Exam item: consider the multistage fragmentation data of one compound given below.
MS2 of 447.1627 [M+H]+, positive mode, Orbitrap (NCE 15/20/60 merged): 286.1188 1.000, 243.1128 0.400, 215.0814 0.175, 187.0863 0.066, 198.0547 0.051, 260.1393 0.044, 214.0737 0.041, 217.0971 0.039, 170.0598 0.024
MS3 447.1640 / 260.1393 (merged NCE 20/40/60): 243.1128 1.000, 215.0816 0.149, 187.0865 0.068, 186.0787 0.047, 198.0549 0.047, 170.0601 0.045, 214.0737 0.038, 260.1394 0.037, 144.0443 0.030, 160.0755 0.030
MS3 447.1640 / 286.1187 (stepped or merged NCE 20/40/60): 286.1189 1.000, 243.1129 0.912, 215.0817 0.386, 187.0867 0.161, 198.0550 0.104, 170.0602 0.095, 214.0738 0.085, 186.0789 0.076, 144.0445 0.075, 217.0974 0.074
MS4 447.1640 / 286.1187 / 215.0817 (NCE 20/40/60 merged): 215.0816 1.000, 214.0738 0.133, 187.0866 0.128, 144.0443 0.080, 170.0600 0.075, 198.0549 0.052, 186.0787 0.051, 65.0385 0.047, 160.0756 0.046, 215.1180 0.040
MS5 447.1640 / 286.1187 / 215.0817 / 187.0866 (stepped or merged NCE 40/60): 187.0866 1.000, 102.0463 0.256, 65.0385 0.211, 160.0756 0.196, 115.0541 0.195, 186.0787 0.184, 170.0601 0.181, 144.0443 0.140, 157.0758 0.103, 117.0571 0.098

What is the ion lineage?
C22H22F3N4O3+, minus C8H4F3NO gives C14H18N3O2+
C22H22F3N4O3+, minus C7H6F3N gives C15H16N3O3+, minus C3H5NO gives C12H11N2O2+, minus CO gives C11H11N2O+
{"formula": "C22H21F3N4O3", "smiles": "CCOc1ccc(-c2ccc(=O)n(CCNC(=O)Nc3ccc(C(F)(F)F)cc3)n2)cc1"}
